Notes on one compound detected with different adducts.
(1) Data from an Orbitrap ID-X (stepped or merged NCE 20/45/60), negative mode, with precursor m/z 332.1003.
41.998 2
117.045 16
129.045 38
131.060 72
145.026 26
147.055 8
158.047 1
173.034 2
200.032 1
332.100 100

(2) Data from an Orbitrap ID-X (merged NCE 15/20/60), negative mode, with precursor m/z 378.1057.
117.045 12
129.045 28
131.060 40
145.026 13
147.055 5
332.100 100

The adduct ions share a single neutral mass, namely 333.1076 from 332.1003 as [M-H]-, 333.1075 from 378.1057 as [M+HCOO]-.
{"formula": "C17H14F3N3O", "fragments": "from the [M-H]- precursor, 145.026 C7H4F3-; 131.060 C8H7N2-; 129.045 C8H5N2-; 117.045 C7H5N2-", "smiles": "O=C(Cc1c[nH]c2ncccc12)NCc1ccc(C(F)(F)F)cc1", "name": "2-{1H-PYRROLO[2,3-B]PYRIDIN-3-YL}-N-{[4-(TRIFLUOROMETHYL)PHENYL]METHYL}ACETAMIDE"}
